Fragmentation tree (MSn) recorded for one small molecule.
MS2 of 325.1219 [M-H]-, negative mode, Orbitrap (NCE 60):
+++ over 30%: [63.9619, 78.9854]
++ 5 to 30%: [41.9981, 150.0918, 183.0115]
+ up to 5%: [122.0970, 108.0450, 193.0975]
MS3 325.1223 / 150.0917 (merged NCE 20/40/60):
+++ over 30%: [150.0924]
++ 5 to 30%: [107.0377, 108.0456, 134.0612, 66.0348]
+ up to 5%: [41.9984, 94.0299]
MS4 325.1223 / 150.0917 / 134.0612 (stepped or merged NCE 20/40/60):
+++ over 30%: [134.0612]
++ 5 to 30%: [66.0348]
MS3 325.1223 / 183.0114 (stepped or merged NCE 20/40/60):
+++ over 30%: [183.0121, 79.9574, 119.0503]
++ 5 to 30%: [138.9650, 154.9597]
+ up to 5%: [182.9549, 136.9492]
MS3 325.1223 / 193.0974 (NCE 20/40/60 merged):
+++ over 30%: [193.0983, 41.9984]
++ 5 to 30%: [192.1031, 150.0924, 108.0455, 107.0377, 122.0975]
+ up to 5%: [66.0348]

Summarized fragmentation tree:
C15H21N2O4S-, minus C6H9NO3S gives C9H12NO-, minus CH4 gives C8H8NO-
C15H21N2O4S-, minus C5H8O2S gives C10H13N2O2-
Q: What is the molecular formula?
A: C15H22N2O4S
Q: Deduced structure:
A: CC(C)Cc1cc(C(=O)NC2(C)CCS(=O)(=O)C2)cc(=O)[nH]1
